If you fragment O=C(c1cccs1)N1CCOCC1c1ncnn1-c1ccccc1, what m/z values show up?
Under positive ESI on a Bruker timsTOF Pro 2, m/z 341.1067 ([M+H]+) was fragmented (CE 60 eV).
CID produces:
82.9964, 6;
110.9908, 100;
146.0726, 3
CCS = 174.2
